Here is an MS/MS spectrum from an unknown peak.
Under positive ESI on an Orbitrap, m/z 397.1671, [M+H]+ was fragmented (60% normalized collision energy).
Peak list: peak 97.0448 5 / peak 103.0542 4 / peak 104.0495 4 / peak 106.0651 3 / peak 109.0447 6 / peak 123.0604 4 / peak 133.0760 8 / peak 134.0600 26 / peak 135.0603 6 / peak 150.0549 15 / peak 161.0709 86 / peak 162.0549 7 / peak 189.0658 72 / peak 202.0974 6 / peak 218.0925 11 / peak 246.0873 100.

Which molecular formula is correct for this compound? C21H21FN4O3. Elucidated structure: CCc1c(C(=O)N2CCC2c2cccc(F)c2)cnc2c1c(=O)n(C)c(=O)n2C.
